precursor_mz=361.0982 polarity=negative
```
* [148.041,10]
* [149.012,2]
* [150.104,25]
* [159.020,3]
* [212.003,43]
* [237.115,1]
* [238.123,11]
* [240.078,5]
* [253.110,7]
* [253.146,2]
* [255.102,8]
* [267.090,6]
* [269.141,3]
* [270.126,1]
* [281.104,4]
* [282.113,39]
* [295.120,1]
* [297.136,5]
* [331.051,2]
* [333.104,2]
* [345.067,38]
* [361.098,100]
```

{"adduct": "[M-H]-", "formula": "C16H18N4O4S", "smiles": "Cn1c(=O)oc2cc(S(=O)(=O)Nc3cnc(C(C)(C)C)nc3)ccc21", "instrument": "Bruker timsTOF Pro 2", "collision_energy": "40 eV", "ccs": "188.8"}
